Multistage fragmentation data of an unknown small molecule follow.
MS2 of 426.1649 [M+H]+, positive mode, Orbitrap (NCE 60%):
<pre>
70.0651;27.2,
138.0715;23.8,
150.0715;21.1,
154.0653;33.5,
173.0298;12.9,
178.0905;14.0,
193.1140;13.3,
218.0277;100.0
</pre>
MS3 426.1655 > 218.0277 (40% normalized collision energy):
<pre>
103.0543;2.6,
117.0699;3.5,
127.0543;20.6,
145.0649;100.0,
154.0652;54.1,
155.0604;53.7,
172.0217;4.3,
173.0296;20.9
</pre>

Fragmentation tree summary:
C23H25FN3O2S+ -(C12H17FN2)-> C11H8NO2S+
1. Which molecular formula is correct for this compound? C23H24FN3O2S
2. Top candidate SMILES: C1CN(c2ccc(F)cc2)CCN1CCCN1c2cccc3cccc(c23)S1(=O)=O
3. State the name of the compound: Fananserin
